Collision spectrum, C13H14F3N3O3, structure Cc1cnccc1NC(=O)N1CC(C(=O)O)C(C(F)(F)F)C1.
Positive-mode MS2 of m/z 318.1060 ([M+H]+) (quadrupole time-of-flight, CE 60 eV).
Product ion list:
Peak m/z   norm. int. Ion
80.0500    51
107.0608   68         C6H7N2+
110.0605   39
119.0245   64         C6H3N2O+
134.0479   42         C7H6N2O+
135.0559   999
138.0528   22         C5H7F3N+
